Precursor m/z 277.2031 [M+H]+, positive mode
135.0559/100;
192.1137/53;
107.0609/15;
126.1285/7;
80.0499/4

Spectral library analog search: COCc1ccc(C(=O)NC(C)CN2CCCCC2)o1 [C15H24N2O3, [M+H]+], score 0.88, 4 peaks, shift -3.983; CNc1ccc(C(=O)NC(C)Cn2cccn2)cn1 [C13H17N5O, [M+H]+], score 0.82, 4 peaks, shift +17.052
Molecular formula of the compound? C15H24N4O
Precursor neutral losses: C5H11N (piperidine) to 192.1137
Identify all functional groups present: amide, tertiary amine, piperidine, pyrimidine
Output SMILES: Cc1ncc(C(=O)NC(C)CN2CCCCC2)c(C)n1
Instrument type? Bruker timsTOF Pro 2
Energy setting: 40 eV
Collision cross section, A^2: 169.9
